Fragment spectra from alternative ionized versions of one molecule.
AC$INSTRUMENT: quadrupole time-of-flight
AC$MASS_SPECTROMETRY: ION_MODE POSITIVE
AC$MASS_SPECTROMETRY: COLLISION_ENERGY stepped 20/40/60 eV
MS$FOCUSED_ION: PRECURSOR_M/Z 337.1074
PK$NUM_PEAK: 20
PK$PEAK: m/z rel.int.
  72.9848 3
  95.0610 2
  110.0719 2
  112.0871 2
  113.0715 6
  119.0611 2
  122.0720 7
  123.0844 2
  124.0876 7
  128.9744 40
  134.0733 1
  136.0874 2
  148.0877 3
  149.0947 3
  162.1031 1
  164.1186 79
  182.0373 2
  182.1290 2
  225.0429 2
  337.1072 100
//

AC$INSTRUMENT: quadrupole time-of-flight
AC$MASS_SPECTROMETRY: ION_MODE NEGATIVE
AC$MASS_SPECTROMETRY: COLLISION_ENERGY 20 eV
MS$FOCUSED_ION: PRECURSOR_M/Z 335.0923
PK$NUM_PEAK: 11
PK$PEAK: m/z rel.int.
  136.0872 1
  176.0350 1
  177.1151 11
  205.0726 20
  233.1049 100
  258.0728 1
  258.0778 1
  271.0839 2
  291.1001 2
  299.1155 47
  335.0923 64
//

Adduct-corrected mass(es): 336.1001 from 337.1074 as [M+H]+, 336.0996 from 335.0923 as [M-H]-.
Give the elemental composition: C15H17ClN4O3. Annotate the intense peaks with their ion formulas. from the [M-H]- precursor, 299.1155 C15H15N4O3-, 233.1049 C11H13N4O2-, 205.0726 C9H9N4O2-, 177.1151 C9H13N4-. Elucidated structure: Cc1cc(N2CCCC(NC(=O)c3ccc(Cl)o3)C2=O)n(C)n1. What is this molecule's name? 5-chloro-N-[1-(1,3-dimethyl-1H-pyrazol-5-yl)-2-oxopiperidin-3-yl]furan-2-carboxamide.
